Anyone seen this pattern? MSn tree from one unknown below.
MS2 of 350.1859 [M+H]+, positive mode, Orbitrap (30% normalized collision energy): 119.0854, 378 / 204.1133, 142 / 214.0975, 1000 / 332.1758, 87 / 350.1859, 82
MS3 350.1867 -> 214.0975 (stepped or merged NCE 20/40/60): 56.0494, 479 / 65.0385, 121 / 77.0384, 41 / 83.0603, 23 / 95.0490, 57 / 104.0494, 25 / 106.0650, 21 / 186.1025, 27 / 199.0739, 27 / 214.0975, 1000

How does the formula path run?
C21H24N3O2+ -(C9H12O)-> C12H12N3O+
FORMULA	C21H23N3O2
SMILES	Cc1c(NC(=O)C(C)(C)c2ccccc2)c(=O)n(-c2ccccc2)n1C
